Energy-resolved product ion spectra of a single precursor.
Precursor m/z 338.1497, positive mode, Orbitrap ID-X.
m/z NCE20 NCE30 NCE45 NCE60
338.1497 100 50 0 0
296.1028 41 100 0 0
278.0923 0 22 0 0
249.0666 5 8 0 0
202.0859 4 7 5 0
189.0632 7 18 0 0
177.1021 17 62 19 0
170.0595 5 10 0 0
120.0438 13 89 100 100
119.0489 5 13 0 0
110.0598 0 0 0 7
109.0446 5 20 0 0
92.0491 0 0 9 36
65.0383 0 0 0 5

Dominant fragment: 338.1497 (C19H20N3O3+) at low energy, 120.0438 (C7H6NO+) at high energy.
Question: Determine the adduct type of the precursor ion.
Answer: [M+H]+
Question: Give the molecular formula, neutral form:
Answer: C19H19N3O3
Question: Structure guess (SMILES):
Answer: Cc1ccc(C(=O)NCCCNc2cc(=O)oc3ccccc23)cn1
